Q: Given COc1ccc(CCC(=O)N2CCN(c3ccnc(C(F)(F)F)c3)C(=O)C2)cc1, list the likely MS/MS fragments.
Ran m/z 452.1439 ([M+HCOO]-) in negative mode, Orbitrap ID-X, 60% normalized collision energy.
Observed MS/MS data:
161.0322:100 44.9976:84 187.0478:67 160.0370:9 179.0703:8 96.0083:7 390.1061:7[C19H15F3N3O3-] 106.0417:6 228.0731:6 218.0813:5[C12H12NO3-] 98.0241:5[C4H4NO2-] 202.0500:4[C11H8NO3-] 146.0216:3 244.0693:3 203.0579:3[C11H9NO3-] 162.0161:2
